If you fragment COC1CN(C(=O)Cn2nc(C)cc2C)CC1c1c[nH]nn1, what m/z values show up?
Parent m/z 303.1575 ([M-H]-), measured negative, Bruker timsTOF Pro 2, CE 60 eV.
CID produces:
**DOMINANT, >30%** 107.0487 108.0566 [C5H6N3-] 135.0676 [C6H7N4-] 167.0940 [C7H11N4O-]
**INTERMEDIATE, 5-30%** 93.0457 [C5H5N2-] 95.0621 [C5H7N2-] 109.0282 [C6H5O2-] 133.0519 [C6H5N4-]
Collision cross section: 175.6
